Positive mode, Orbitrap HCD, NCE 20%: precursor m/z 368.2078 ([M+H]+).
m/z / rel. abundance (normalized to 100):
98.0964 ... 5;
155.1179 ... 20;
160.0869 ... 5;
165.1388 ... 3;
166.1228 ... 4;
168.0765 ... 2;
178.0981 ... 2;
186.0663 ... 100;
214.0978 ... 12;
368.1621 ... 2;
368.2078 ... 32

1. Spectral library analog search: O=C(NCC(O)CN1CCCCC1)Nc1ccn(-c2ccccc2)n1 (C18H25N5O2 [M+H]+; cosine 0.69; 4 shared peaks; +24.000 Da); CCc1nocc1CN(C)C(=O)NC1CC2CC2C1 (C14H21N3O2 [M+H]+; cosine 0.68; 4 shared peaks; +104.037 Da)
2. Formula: C20H25N5O2
3. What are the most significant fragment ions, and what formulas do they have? 214.0978 C12H12N3O+; 186.0663 C10H8N3O+; 155.1179 C8H15N2O+
4. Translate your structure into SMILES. Cc1c(C(=O)NC2CCN(C(=O)C3CC3)CC2C)cnn1-c1ccncc1
